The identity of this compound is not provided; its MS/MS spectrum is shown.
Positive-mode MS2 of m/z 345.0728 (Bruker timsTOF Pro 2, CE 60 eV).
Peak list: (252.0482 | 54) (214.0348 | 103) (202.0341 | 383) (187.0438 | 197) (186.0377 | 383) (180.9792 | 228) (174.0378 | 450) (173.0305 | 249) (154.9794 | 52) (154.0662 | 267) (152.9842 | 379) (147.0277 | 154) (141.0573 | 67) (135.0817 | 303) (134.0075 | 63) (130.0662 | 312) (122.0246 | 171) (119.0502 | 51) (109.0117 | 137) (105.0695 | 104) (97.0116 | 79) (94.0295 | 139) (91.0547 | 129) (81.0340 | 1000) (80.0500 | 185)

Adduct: [M+H]+
Neutral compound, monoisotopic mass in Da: 344.0653
Precursor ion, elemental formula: C17H17N2O2S2+
If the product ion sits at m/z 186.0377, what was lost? C6H9NO2S
Top-ranked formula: C17H16N2O2S2
Give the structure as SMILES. O=C(NCc1ccco1)c1c(-n2cccc2)sc2c1CCSC2
What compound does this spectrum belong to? N-[(furan-2-yl)methyl]-2-(1H-pyrrol-1-yl)-4H,5H,7H-thieno[2,3-c]thiopyran-3-carboxamide
